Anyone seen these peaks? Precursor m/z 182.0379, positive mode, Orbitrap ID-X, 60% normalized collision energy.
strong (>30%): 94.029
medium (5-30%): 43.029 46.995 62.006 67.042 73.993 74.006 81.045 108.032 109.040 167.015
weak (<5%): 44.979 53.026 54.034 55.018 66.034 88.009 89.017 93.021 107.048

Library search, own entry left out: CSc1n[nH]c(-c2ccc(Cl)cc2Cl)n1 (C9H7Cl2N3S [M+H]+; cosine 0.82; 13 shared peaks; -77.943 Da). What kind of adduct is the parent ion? [M+H]+. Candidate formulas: C6H9ClFNO2 (+0.2 ppm), C5H9FNO3P (+1.2 ppm), C7H7N3OS (-2.0 ppm), C4H5F2N3O3 (+4.0 ppm). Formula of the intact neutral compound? C7H7N3OS. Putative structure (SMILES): CSc1n[nH]c(-c2ccco2)n1. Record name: 5-(furan-2-yl)-3-methylsulfanyl-1H-1,2,4-triazole.
